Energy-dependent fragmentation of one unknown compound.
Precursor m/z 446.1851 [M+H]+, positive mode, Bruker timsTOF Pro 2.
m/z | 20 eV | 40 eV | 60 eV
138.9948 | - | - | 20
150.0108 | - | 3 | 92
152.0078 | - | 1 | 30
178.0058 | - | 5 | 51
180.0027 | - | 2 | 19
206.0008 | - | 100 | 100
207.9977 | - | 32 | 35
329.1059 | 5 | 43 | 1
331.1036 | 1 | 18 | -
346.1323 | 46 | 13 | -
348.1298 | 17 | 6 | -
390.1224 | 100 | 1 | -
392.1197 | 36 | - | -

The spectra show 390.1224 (C19H21ClN3O4+) as the strongest signal at low energy, with 206.0008 (C10H5ClNO2+) taking its place at high energy.
- Determine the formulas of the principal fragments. 390.1224 C19H21ClN3O4+; 346.1323 C18H21ClN3O2+; 329.1059 C18H18ClN2O2+; 206.0008 C10H5ClNO2+; 178.0058 C9H5ClNO+; 150.0108 C8H5ClN+
- Suggest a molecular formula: C23H28ClN3O4
- What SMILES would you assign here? CC(C)(C)OC(=O)NC1CCCC2CN(C(=O)c3ncoc3-c3ccccc3Cl)CC21
